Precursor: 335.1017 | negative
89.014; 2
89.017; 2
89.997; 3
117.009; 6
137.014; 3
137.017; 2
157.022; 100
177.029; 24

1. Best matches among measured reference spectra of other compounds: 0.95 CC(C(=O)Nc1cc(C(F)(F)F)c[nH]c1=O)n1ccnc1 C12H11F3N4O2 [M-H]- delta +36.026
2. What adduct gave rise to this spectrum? [M-H]-
3. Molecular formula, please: C17H15F3N2O2
4. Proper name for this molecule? 2-(2,3-dihydro-1H-inden-5-yl)-N-[2-oxo-5-(trifluoromethyl)-1,2-dihydropyridin-3-yl]acetamide
5. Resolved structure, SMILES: c1(=O)[nH]cc(C(F)(F)F)cc1NC(=O)Cc1ccc2c(c1)CCC2
6. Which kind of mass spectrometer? Bruker timsTOF Pro 2
7. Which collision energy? 60 eV
8. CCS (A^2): 182.0
